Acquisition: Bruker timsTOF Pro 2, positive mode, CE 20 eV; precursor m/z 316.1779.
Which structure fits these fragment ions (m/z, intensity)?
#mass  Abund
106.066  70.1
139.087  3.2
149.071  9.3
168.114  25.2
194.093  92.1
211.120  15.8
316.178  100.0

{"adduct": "[M+H]+", "formula": "C16H21N5O2", "smiles": "Cc1noc(C2CCCN(C(=O)NC(C)c3cccnc3)C2)n1"}
